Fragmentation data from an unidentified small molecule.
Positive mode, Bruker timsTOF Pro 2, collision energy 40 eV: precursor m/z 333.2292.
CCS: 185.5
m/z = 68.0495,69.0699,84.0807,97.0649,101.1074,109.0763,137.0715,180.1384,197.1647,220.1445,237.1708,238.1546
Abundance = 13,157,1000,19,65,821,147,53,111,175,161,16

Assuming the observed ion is [M+H]+, M is 333.2292 - 1.0073 = 332.2219 Da.
Exam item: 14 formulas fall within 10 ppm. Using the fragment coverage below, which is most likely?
C11H28N10S 0.0 ppm, 87%
C18H28N4O2 +2.1 ppm, 100%
C11H25FN10O +6.7 ppm, 100%
C16H27F3N4 +9.5 ppm, 90%
Candidate C18H28N4O2 preferred (+2.1 ppm, RDBE 7); candidates such as C11H25FN10O achieve the same coverage only with more heteroatom kinds.
Interpreting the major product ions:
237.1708 C12H21N4O+, loss of C6H8O
220.1445 C12H18N3O+, loss of C6H11NO
197.1647 C11H21N2O+, loss of C7H8N2O
180.1384 C11H18NO+, loss of C7H11N3O
137.0715 C7H9N2O+, loss of C11H20N2O
109.0763 C6H9N2+, loss of C12H20N2O2
101.1074 C5H13N2+, loss of C13H16N2O2
84.0807 C5H10N+, loss of C13H19N3O2; tetrahydropyridinium (piperidine type)
69.0699 C5H9+, loss of C13H20N4O2
Substructures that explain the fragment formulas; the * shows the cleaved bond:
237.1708 *NC1CCCN(C(=O)Cc2c(C)n[nH]c2C)C1
220.1445 *C1CCCN(C(=O)Cc2c(C)n[nH]c2C)C1
197.1647 *N1CCCC(NC(=O)C2CCCC2)C1
180.1384 *CCCC(C*)NC(=O)C1CCCC1
Hit: N-[(3R)-1-[2-(3,5-dimethyl-1H-pyrazol-4-yl)acetyl]piperidin-3-yl]cyclopentanecarboxamide, C18H28N4O2, Cc1n[nH]c(C)c1CC(=O)N1CCCC(NC(=O)C2CCCC2)C1
